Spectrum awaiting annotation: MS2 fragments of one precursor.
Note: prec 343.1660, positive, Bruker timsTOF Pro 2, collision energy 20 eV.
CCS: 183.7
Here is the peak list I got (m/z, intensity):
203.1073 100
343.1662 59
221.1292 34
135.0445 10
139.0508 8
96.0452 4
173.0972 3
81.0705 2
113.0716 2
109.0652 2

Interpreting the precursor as [M+H]+ gives M = 343.1660 - 1.0073, i.e. 342.1587 Da.
56 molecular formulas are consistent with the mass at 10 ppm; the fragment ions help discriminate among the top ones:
C12H22N8O2S +0.2 ppm, 100%
C16H23FN2O5 -1.1 ppm, 100%
C19H22N2O4 +2.2 ppm, 100%
C14H23ClN6O2 +4.7 ppm, 100%
Candidate C19H22N2O4 preferred (+2.2 ppm, RDBE 10); candidates such as C12H22N8O2S achieve the same coverage only with more heteroatom kinds.
So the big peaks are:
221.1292 C12H17N2O2+, loss of C7H6O2
203.1073 C13H15O2+, loss of C6H8N2O2
139.0508 C6H7N2O2+, loss of C13H16O2
135.0445 C8H7O2+, loss of C11H16N2O2
96.0452 C5H6NO+, loss of C14H17NO3
Possible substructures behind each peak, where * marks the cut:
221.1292 *C1(C(=O)NCc2cc(C)no2)CCCCC1
203.1073 *C1(c2ccc3c(c2)OCO3)CCCCC1
139.0508 *C(=O)NCc1cc(C)no1
96.0452 *Cc1cc(C)no1
In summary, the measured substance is Cc1cc(CNC(=O)C2(c3ccc4c(c3)OCO4)CCCCC2)on1, of composition C19H22N2O4.
